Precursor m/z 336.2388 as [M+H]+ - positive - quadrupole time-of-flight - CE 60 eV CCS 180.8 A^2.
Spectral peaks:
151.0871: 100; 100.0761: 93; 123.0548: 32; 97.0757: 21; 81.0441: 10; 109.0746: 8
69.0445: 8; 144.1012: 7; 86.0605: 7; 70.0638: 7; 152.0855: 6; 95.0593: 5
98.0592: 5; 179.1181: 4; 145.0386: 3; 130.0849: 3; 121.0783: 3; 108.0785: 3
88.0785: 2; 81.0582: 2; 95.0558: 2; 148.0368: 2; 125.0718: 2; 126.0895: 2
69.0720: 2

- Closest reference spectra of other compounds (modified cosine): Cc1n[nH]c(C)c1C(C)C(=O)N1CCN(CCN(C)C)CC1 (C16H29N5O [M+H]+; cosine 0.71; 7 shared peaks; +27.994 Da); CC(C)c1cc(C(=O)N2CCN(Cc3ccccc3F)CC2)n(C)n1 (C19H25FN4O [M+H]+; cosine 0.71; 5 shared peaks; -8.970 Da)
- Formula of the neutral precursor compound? C17H29N5O2
- Motif-indicating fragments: 100.0761 = methylene-morpholinium
- Assigned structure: C1CN(CC(O)CN2CCOCC2)Cc2c1nnn2C1CC(C)C1
